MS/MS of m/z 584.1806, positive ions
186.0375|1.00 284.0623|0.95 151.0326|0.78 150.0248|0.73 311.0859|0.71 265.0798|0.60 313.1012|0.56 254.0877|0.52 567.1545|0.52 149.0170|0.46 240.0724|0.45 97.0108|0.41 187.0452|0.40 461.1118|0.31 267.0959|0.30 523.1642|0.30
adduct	[M+H]+
candidate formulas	C20H31F5N3O9P (+2.6 ppm), C15H32F2N9O9PS (-2.8 ppm), C31H29N5O3S2 (+3.7 ppm), C24H39Cl2N3O5S2 (+4.3 ppm), C23H29N5O13 (-4.9 ppm); 330 CHNOPSFCl formulas within 5 ppm
formula	C31H29N5O3S2
fragments	186.0375 C11H8NS+, 151.0326 C7H7N2S+, 150.0248 C7H6N2S+
class	Benzenoids / Tetralins
smiles	C1CCc2ccc(-c3nc(C(=O)O)c(CCCOc4ccc(CN)cc4)s3)cc2C1=NNc1nc2ccccc2s1
instrument	Orbitrap ID-X
collision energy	stepped or merged NCE 20/30/60
